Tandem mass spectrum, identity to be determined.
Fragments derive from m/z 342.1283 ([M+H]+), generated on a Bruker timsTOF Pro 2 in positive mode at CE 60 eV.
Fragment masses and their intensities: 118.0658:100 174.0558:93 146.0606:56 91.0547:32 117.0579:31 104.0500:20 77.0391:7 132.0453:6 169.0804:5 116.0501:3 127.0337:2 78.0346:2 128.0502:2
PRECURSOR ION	C18H20N3O2S+
FRAGMENTS	174.0558 C10H8NO2+; 146.0606 C9H8NO+; 132.0453 C8H6NO+; 118.0658 C8H8N+; 117.0579 C8H7N+; 104.0500 C7H6N+; 91.0547 C7H7+; 77.0391 C6H5+
FORMULA	C18H19N3O2S
SMILES	CC1CCc2nc(NC(=O)c3ccc4c(c3)CCC(=O)N4)sc2C1
